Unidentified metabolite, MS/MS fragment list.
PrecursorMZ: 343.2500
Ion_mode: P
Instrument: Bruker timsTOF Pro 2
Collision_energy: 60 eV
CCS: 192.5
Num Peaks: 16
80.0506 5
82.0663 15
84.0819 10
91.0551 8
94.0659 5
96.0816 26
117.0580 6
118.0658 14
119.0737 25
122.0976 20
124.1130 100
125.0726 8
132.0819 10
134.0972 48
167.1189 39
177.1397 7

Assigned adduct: [M+H]+. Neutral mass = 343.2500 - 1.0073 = 342.2427 Da.
13 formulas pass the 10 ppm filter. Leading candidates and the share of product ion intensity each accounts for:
C17H31FN4O2 -1.1 ppm, 93%
C20H30N4O +2.2 ppm, 100%
C13H27FN10 +6.7 ppm, 98%
The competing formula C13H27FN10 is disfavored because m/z 125.0726, explained by C20H30N4O as C6H9N2O+, is not a subformula ion of it.
Final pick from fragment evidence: C20H30N4O, at +2.2 ppm, RDBE 8.
Subformula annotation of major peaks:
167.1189 C9H15N2O+, loss of C11H16N2
134.0972 C9H12N+, loss of C11H19N3O
124.1130 C8H14N+, loss of C12H17N3O
122.0976 C8H12N+, loss of C12H19N3O
119.0737 C8H9N+, loss of C12H22N3O
96.0816 C6H10N+, loss of C14H21N3O
82.0663 C5H8N+, loss of C15H23N3O
Substructures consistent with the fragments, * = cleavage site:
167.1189 *C(=O)NC1CCN(C2CC2)CC1
124.1130 *C1CCN(C2CC2)CC1
122.0976 *C1CCN(C2CC2)CC1
Assigned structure C1CN(c2ccccc2C)CCN1C(=O)NC1CCN(C2CC2)CC1; molecular formula C20H30N4O.
